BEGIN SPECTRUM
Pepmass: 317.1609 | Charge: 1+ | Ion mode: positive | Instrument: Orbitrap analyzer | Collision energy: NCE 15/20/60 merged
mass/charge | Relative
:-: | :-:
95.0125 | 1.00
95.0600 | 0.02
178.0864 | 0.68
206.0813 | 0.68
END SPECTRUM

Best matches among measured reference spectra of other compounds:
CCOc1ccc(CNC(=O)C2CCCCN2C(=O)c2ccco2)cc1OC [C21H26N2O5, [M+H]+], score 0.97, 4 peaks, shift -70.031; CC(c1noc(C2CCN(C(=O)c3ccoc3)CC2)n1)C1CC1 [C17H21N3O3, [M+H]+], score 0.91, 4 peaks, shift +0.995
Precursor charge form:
[M+H]+
Which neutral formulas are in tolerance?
C16H20N4O3 (+0.3 ppm), C11H23F3N4OS (-2.7 ppm), C11H21ClN8O (+3.0 ppm); 19 CHNOPSFCl formulas within 5 ppm
Assigned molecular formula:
C16H20N4O3
Which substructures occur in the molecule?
amide, piperidine, furan, pyrazole
Molecular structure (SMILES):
Cn1nccc1CNC(=O)C1CCCCN1C(=O)c1ccco1
